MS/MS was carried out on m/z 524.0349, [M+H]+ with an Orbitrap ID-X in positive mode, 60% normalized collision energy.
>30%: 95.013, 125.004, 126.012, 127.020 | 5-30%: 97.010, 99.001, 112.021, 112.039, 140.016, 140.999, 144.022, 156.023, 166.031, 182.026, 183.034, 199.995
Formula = C19H17N5O7S3
Name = Ceftiofur
Smiles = O=C(SCC1=C(C(=O)O)N2C(=O)C(NC(=O)C(=NOC)c3csc(N)n3)C2SC1)c1ccco1
